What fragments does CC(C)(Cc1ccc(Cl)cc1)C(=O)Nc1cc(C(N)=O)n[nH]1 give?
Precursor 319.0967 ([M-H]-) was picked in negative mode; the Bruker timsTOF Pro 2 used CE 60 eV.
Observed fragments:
81.0340 8 C5H5O-
82.0406 22 C3H4N3-
92.0256 2 C4H2N3-
94.0420 3
108.0203 100 C4H2N3O-
110.0479 4
124.0275 5
124.0380 9
125.0161 3 C7H6Cl-
135.0427 3
150.0676 8 C7H8N3O-
151.0258 8 C5H3N4O2-
193.0405 3
193.0742 2
235.0661 3
Ion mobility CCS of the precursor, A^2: 177.5
